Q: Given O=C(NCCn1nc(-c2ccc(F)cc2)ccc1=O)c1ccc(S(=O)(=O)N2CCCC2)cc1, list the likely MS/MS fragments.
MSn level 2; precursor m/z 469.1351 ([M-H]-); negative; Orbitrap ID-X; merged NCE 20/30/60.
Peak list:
mz,intensity,formula
121.0399,11,C6H5N2O-
163.0378,5,C7H5N3O2-
175.0428,2,
189.0459,100,
239.0688,8,C13H9N3O2-
242.1287,3,
253.0643,5,C11H13N2O3S-
254.0924,26,
401.1610,50,
469.1342,3,C23H22FN4O4S-
